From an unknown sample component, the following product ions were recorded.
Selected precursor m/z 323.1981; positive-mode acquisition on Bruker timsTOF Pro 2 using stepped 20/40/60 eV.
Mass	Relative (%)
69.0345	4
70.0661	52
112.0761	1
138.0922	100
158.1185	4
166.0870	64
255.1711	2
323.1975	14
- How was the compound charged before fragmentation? [M+H]+
- Predicted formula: C17H26N2O4
- Structure, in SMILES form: CCOC(=O)C1CCC(NC(=O)C2CCCN2C(=O)C2CC2)C1
